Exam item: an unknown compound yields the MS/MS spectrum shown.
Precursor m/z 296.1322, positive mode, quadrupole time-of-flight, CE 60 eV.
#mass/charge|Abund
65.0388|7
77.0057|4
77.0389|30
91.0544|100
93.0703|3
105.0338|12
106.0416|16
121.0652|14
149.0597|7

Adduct [M+H]+ -> M = 296.1322 - 1.0073 = 295.1249 Da
There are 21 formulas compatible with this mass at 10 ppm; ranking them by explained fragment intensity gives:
C13H15F2N5O +1.5 ppm, 100%
C15H21NO3S +2.4 ppm, 100%
C15H18FNO4 +10.0 ppm, 98%
Fragment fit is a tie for C15H21NO3S and C13H15F2N5O. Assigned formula C15H21NO3S (+2.4 ppm, RDBE 6).
The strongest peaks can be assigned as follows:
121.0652 C8H9O+, loss of C7H13NO2S
106.0416 C7H6O+, loss of C8H16NO2S
105.0338 C7H5O+, loss of C8H17NO2S; benzoyl
91.0544 C7H7+, loss of C8H15NO3S
77.0389 C6H5+, loss of C9H17NO3S; phenyl
Fragmentation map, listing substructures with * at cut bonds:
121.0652 *c1ccc(C)c(OC)c1
91.0544 *c1ccc(C)c(*)c1
ID: COc1cc(C(=O)N2CCS(=O)C(C)(C)C2)ccc1C  FORMULA: C15H21NO3S
